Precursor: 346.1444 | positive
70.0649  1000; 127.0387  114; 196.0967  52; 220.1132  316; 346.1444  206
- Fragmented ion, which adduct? [M+H]+
- Candidate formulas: C17H22F3NOS (-0.9 ppm), C19H20FNO4 (-1.5 ppm), C22H19NO3 (+1.8 ppm), C12H17F6N5 (-4.9 ppm); 34 CHNOPSFCl formulas within 5 ppm
- Which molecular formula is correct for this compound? C19H20FNO4
- Product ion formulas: 220.1132 C13H15FNO+; 196.0967 C10H14NO3+; 127.0387 C6H7O3+; 70.0649 C4H8N+
- Are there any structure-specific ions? 70.0649 = pyrrolinium (proline/pyrrolidine immonium)
- Canonical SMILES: Cc1cc(OC2CCN(C(=O)CCc3ccccc3F)C2)cc(=O)o1
- Instrument: Orbitrap ID-X
- Collision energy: 20% (normalized)
